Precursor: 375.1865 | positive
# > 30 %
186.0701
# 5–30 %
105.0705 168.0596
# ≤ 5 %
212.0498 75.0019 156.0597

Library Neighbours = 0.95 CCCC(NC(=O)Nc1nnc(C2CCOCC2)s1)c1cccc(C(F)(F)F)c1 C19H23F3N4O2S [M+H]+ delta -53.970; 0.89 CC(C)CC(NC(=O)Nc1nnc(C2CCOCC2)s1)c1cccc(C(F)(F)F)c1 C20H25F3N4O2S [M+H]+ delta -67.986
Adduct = [M+H]+
Formula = C19H26N4O2S
Precursor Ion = C19H27N4O2S+
Fragments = 186.0701 C7H12N3OS+, 168.0596 C7H10N3S+, 105.0705 C8H9+
Rdbe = 9
Smiles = C1CC(c2nnc(NC(=O)NCc3ccccc3CC(C)C)s2)CCO1
Name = 1-{[2-(2-methylpropyl)phenyl]methyl}-3-[5-(oxan-4-yl)-1,3,4-thiadiazol-2-yl]urea
Instrument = Bruker timsTOF Pro 2
Collision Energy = 40 eV
Ccs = 195.2
